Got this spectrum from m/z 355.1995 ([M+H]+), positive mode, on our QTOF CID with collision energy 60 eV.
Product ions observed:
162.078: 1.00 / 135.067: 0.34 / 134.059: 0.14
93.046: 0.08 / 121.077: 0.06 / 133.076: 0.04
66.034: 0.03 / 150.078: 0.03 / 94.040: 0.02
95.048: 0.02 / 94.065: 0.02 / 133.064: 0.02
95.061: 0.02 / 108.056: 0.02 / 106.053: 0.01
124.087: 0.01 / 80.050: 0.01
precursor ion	C17H23N8O+
formula	C17H22N8O
rdbe	11
smiles	Cc1nnc2ccc(NCC3CCC(=O)N(C)C3c3cnn(C)c3)nn12
